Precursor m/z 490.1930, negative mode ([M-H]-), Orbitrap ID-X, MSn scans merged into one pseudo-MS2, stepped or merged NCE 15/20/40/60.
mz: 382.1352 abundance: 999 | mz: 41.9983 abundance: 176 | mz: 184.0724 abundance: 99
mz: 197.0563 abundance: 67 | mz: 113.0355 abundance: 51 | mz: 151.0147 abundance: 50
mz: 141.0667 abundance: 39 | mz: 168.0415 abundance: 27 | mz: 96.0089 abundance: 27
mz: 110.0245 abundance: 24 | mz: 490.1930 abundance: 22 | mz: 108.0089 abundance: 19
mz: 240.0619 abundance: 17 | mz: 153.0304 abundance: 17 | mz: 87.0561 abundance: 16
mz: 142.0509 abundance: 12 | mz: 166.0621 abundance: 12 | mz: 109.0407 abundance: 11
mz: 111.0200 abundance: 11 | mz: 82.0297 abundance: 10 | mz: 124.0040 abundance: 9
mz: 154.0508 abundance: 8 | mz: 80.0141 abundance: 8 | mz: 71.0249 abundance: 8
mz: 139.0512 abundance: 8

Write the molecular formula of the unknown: C22H29N5O8. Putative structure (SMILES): C(=CC(=O)OCC)C(=O)N(CC(N)=O)NC(=O)C(C)NC(=O)C(C)NC(=O)OCc1ccccc1.
